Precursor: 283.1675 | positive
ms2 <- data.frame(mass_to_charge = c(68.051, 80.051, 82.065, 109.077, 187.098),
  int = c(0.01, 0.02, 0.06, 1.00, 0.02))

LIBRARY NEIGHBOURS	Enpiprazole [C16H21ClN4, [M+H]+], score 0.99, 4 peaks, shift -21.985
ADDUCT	[M+H]+
CANDIDATE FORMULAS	C14H23ClN4 (-3.2 ppm), C15H18N6 (+3.3 ppm), C11H26N2O4S (-3.9 ppm); 20 CHNOPSFCl formulas within 10 ppm
FORMULA	C15H18N6
PRECURSOR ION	C15H19N6+
SMILES	Cc1nc(-c2cccc(NCc3nn(C)cc3C)c2)n[nH]1
INSTRUMENT	Bruker timsTOF Pro 2
COLLISION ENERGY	40 eV
CCS	239.9
